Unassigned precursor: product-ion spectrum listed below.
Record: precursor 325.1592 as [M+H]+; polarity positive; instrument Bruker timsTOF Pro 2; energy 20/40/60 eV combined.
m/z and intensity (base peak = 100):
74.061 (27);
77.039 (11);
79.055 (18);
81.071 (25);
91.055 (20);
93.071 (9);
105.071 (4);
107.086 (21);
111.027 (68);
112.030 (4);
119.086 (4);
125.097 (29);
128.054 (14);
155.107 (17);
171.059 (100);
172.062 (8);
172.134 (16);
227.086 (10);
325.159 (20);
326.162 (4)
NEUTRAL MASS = 324.1508
FORMULA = C16H24N2O3S
GROUPS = urea; thiophene
SMILES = O=C(NCCc1ccsc1)NC1CCOC2(CCOCC2)C1
NAME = 1-{1,9-dioxaspiro[5.5]undecan-4-yl}-3-[2-(thiophen-3-yl)ethyl]urea
